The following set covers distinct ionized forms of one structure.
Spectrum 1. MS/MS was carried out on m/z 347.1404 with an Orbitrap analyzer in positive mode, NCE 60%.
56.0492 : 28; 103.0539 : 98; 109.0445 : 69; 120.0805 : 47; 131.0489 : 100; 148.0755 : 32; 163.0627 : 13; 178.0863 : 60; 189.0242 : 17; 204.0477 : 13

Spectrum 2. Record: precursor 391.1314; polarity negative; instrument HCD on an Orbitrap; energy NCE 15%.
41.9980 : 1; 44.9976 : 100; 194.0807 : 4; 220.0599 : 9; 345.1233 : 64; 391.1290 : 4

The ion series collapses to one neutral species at 346.1331 from 347.1404 as [M+H]+, 346.1332 from 391.1314 as [M+HCOO]-.
formula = C18H19FN2O4
fragments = from the [M+HCOO]- precursor, 44.9976 CHO2-
smiles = O=C(NCc1ccc(F)cc1)NCC(C)(O)c1ccc2c(c1)OCO2
